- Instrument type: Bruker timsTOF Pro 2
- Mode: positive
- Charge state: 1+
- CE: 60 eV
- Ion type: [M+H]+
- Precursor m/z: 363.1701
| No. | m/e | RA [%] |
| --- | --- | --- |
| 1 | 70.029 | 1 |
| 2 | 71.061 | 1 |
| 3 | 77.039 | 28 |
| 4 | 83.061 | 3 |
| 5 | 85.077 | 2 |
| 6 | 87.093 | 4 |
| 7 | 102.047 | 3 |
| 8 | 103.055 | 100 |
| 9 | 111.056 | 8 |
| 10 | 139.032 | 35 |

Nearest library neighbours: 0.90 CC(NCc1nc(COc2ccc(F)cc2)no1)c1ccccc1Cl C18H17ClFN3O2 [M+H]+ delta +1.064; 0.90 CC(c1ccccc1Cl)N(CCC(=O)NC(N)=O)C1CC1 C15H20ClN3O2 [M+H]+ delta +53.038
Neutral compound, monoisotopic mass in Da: 362.1622
Predicted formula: C17H23ClN6O
Main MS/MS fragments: 139.032 C8H8Cl+; 111.056 C5H7N2O+; 103.055 C8H7+; 102.047 C8H6+; 87.093 C4H11N2+; 77.039 C6H5+
Diagnostic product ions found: 77.039 = phenyl
Structure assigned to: 2-(4-{4-[1-(2-chlorophenyl)ethyl]piperazine-1-carbonyl}-1H-1,2,3-triazol-1-yl)ethan-1-amine
Elucidated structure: c1cccc(Cl)c1C(C)N1CCN(C(=O)c2cn(CCN)nn2)CC1
